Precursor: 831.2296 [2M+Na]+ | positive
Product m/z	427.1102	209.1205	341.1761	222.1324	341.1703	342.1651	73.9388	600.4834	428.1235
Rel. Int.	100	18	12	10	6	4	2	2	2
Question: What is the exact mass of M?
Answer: 404.1195
Question: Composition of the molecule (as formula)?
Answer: C23H20N2O3S
Question: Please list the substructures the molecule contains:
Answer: sulfonamide, benzene ring
Question: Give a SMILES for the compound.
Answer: O=S(=O)(Cc1noc2ccccc12)N1CCc2ccccc2C1c1ccccc1
Question: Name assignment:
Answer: (1S)-2-[(1,2-benzoxazol-3-yl)methanesulfonyl]-1-phenyl-1,2,3,4-tetrahydroisoquinoline
Question: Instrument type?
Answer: Bruker timsTOF Pro 2
Question: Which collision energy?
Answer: 60 eV
Question: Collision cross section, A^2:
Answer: 268.2
